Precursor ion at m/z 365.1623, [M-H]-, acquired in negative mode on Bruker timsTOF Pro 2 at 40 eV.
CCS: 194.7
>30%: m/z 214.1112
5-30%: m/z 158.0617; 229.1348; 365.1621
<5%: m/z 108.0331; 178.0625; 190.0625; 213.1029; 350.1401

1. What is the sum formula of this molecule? C20H22N4O3
2. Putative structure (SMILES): COc1ccc2[nH]cc(C3CCN(C(=O)c4cc(C(N)=O)c[nH]4)CC3)c2c1
